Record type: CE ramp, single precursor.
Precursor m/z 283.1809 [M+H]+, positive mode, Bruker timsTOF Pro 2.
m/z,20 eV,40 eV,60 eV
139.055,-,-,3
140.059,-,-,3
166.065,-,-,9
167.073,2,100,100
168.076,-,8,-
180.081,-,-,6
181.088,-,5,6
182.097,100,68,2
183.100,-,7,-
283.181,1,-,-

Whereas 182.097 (C13H12N+) is the most intense fragment under gentle conditions, 167.073 (C12H9N+) prevails under harsh ones.
- Product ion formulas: 182.097 C13H12N+, 167.073 C12H9N+
- Which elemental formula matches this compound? C18H22N2O
- Annotated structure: Cc1ccc(C(NCC2(O)CCC2)c2ccccn2)cc1
